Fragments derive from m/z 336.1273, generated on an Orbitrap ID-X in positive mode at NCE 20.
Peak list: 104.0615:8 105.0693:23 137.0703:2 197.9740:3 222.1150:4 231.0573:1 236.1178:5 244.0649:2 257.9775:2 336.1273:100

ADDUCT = [M+H]+
FORMULA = C18H17N5S
SMILES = c1(NCc2ccccc2C)ccc(-c2nn3c(C)nnc3s2)cc1
NAME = N-(2-methylbenzyl)-4-(3-methyl[1,2,4]triazolo[3,4-b][1,3,4]thiadiazol-6-yl)aniline
